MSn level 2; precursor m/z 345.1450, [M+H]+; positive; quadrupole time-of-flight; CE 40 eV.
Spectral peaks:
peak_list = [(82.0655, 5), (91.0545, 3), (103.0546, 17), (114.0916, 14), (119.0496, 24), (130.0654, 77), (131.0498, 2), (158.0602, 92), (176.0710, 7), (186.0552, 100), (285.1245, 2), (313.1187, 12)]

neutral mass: 344.1372
fragments: 313.1187 C17H17N2O4+; 186.0552 C11H8NO2+; 158.0602 C10H8NO+; 130.0654 C9H8N+; 114.0916 C6H12NO+
formula: C18H20N2O5
rdbe: 10
groups: carboxylic acid, amide, methoxy, benzene ring, pyrrolidine
smiles: COCC1(C(=O)O)CCCN1C(=O)c1ncoc1-c1ccc(C)cc1
name: 2-(methoxymethyl)-1-[5-(4-methylphenyl)-1,3-oxazole-4-carbonyl]pyrrolidine-2-carboxylic acid
